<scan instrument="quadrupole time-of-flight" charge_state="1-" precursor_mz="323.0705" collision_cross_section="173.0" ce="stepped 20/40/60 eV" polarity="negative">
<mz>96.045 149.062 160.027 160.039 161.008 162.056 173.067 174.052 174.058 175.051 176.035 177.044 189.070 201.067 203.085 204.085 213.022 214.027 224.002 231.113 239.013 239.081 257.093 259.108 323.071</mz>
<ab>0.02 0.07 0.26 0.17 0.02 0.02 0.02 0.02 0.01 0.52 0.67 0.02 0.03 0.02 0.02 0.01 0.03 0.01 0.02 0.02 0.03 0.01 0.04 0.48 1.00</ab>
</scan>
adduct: [M-H]-
formula: C14H16N2O5S
groups: imide; alcohol; sulfonamide; benzene ring
smiles: CN1C(=O)c2ccc(S(=O)(=O)NC3CCCC3O)cc2C1=O
